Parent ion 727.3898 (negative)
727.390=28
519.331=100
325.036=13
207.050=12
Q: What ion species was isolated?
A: [M+HCOO]-
Q: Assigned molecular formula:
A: C36H58O12
Q: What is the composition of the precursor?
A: C37H59O14-
Q: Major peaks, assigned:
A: 519.331 C30H47O7-, 207.050 C7H11O7-
Q: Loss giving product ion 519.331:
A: C7H12O7
Q: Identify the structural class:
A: Prenol lipids / Triterpenoids
Q: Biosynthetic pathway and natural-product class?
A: Terpenoids; Triterpenoids
Q: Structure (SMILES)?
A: C12C(O)CC3(C)C(CC=C4C5C(O)C(C)(C)CCC5(C(=O)OC5OC(CO)C(O)C(O)C5O)CCC43C)C1(C)CC(O)C(O)C2(C)CO
Q: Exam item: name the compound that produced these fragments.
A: Combreglucoside
Q: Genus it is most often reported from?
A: Combretum
Q: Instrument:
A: Orbitrap ID-X
Q: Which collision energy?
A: NCE 20%
